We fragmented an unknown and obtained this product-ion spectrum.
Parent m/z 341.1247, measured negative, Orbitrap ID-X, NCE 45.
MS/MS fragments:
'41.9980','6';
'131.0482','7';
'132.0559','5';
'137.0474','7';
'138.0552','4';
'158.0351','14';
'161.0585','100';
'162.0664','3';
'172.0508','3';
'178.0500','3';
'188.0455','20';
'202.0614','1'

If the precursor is [M-H]-, then M = 341.1247 + 1.0073 = 342.1320 Da.
The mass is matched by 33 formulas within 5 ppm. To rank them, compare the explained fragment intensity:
C11H19N8O3P +0.6 ppm, 100%
C10H15FN10O3 +2.1 ppm, 100%
C17H18N4O4 -2.4 ppm, 100%
C12H19ClN8O2 +0.1 ppm, 99%
Parsimony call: C17H18N4O4 (-2.4 ppm, RDBE 11) beats C11H19N8O3P, which covers the fragments equally but needs more heteroatom kinds.
Observed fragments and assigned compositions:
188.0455 C9H6N3O2-, loss of C8H11NO2
161.0585 C8H7N3O-, loss of C9H10NO3
158.0351 C8H4N3O-, loss of C9H13NO3
131.0482 C7H5N3-, loss of C10H12NO4
41.9980 CNO-, loss of C16H17N3O3; cyanate
Annotation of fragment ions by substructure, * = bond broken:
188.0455 *C(=O)Nc1ccc2nc(CO)[nH]c2c1
161.0585 *Nc1ccc2nc(CO)[nH]c2c1
158.0351 *C(=O)Nc1ccc2nc(*)[nH]c2c1
131.0482 *Nc1ccc2nc(*)[nH]c2c1
Identified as Cc1cc(=O)c(OCC(=O)Nc2ccc3nc(CO)[nH]c3c2)cn1C (molecular formula C17H18N4O4).
